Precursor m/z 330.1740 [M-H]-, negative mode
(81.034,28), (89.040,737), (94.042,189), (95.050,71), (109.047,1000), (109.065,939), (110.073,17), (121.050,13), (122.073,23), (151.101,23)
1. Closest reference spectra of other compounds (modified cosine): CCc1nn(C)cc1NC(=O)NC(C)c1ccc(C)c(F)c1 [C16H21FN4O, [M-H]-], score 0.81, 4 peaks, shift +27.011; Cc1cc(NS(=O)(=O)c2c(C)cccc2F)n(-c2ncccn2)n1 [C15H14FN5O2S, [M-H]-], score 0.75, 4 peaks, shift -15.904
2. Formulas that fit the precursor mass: C17H22FN5O (+1.3 ppm), C13H27F2NO6 (+1.9 ppm), C16H26FNO5 (+5.4 ppm), C14H28F3NO2S (+6.0 ppm); 25 CHNOPSFCl formulas within 10 ppm
3. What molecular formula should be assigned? C17H22FN5O
4. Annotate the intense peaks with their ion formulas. 109.047 C7H6F-; 89.040 C7H5-
5. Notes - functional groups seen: amide, tertiary amine, benzene ring, piperazine, aryl fluoride
6. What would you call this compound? 1-[(5-ethyl-1H-1,2,4-triazol-3-yl)methyl]-4-(3-fluoro-4-methylbenzoyl)piperazine
7. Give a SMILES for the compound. CCc1nc(CN2CCN(C(=O)c3ccc(C)c(F)c3)CC2)n[nH]1
8. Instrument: Bruker timsTOF Pro 2
9. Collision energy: 60 eV
10. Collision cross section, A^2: 187.7
